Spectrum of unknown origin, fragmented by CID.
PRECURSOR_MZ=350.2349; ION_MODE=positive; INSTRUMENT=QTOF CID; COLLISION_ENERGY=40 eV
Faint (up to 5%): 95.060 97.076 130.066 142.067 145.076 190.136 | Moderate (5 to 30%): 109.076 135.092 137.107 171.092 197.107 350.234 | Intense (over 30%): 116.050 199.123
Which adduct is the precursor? [M+H]+. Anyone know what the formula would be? C21H27N5. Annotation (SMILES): N#Cc1ccc(CN2CCC(NC3CCc4nc(C)cn4C3)CC2)cc1.
